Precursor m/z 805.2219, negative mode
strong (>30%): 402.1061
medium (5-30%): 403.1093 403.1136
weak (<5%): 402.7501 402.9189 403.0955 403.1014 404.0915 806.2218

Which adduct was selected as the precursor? [2M-H]-
What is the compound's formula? C18H21N5O2S2
Assign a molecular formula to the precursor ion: C36H41N10O4S4-
Instrument: Bruker timsTOF Pro 2
Which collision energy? 20 eV
Collision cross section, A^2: 269.4
